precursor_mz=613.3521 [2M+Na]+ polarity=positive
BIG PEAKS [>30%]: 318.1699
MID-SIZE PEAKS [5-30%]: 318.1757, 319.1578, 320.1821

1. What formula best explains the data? C14H22FN5O
2. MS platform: Bruker timsTOF Pro 2
3. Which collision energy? 40 eV
4. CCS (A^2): 237.5
